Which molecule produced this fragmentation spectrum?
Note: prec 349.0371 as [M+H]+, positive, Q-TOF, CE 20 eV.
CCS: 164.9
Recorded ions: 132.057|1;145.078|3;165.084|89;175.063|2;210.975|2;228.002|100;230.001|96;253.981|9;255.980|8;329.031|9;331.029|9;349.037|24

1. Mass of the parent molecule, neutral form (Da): 348.0285
2. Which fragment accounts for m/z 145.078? C6H10FN2O+
3. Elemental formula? C13H15BrF2N2O2
4. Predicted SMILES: CC(F)(F)CNC(=O)N1CCOc2cc(Br)ccc2C1
